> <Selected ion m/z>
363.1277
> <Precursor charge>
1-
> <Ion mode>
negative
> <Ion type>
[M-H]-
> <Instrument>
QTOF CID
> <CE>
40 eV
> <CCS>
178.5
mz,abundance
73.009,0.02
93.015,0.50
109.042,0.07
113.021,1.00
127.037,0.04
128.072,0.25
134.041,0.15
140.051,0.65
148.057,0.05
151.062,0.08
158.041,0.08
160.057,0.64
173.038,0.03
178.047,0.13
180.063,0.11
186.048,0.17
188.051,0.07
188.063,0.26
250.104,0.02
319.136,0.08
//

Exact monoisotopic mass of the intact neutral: 364.1347. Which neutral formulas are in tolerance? C17H18F2N4O3 (+0.8 ppm), C12H27ClF2N4S2 (+4.4 ppm), C15H24O10 (-5.4 ppm), C12H21FN6O4S (+5.7 ppm), C16H28O5S2 (-7.8 ppm); 100 CHNOPSFCl formulas within 10 ppm. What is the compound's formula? C17H18F2N4O3. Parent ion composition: C17H17F2N4O3-. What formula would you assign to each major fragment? 188.063 C10H7FN3-, 128.072 C6H10NO2-, 113.021 C6H3F2-. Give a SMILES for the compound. Cc1c(C(=O)N2CCCC(C(=O)O)C2)nnn1Cc1ccc(F)cc1F.
